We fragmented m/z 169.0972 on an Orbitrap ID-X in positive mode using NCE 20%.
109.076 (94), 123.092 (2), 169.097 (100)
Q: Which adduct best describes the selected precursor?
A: [M+H]+
Q: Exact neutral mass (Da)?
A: 168.0899
Q: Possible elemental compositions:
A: C8H12N2O2 (+0.3 ppm)
Q: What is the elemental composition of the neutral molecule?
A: C8H12N2O2
Q: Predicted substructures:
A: carboxylic acid, pyrazole
Q: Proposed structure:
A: Cc1c(CCC(=O)O)cnn1C
